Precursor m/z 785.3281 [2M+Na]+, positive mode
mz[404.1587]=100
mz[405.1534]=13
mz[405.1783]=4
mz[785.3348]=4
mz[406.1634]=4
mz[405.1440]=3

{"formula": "C21H23N3O4", "fragments": "404.1587 C21H23N3NaO4+", "instrument": "Bruker timsTOF Pro 2", "collision_energy": "20 eV", "ccs": "273.3"}
